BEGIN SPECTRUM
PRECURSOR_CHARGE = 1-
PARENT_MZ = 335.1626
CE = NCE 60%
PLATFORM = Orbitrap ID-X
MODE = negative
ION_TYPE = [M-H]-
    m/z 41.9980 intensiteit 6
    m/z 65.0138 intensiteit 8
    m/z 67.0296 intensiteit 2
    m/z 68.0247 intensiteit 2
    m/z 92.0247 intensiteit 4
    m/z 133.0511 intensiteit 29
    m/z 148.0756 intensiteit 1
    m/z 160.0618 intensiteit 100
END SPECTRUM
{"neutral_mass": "336.1699", "precursor_ion": "C18H19N6O-", "diagnostic_ions": "41.9980 = cyanate", "formula": "C18H20N6O", "rdbe": "12", "smiles": "c1ccn(-c2cc(NCCNC(=O)c3ccc(CC)cc3)ncn2)n1"}
